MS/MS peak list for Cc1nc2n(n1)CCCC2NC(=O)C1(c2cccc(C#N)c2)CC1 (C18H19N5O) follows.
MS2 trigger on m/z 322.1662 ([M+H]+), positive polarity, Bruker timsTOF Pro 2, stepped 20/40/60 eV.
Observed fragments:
m/z=115.055 | h=27 | label=C9H7+ / m/z=116.051 | h=13 | label=C8H6N+ / m/z=136.088 | h=37 | label=C7H10N3+ / m/z=140.050 | h=12 | label=C10H6N+ / m/z=142.066 | h=42 | label=C10H8N+ / m/z=322.167 | h=100 | label=C18H20N5O+
